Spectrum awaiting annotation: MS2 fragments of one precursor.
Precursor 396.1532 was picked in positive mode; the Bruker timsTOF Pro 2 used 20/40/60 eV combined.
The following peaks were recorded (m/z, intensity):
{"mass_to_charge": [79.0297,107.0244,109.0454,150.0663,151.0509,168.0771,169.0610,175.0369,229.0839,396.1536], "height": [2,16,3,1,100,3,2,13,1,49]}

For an [M+H]+ ion, the uncharged species has mass 396.1532 - 1.0073 = 395.1459 Da.
Accurate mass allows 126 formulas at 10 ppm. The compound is C19H20F3N3O3 (+0.6 ppm, 10 rings plus double bonds).
Fragment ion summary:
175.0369 C8H6F3O+, loss of C11H15N3O2
107.0244 C5H3N2O+, loss of C14H18F3NO2
Our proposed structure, O=C(NCC1(c2cccc(OC(F)(F)F)c2)CCC1)c1cn2c(n1)COCC2, matches the formula C19H20F3N3O3.
